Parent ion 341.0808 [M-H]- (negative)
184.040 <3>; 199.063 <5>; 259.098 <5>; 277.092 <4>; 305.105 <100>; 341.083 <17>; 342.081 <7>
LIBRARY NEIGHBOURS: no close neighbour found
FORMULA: C17H15ClN4O2
PRECURSOR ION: C17H14ClN4O2-
FRAGMENTS: 305.105 C17H13N4O2-; 259.098 C16H11N4-; 199.063 C10H7N4O-
NEUTRAL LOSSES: ClH (hydrogen chloride) to 305.105
SMILES: Cc1nc(-c2cccc(NC(=O)Cc3ccc(O)cc3Cl)c2)n[nH]1
INSTRUMENT: Bruker timsTOF Pro 2
COLLISION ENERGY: 20/40/60 eV combined
CCS: 198.3
